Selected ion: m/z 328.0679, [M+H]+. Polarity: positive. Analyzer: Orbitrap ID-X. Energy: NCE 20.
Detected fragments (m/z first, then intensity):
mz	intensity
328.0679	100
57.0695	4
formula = C14H15ClFN3OS
smiles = C(=O)(c1sc(Nc2ccc(F)c(Cl)c2)nc1N)C(C)(C)C
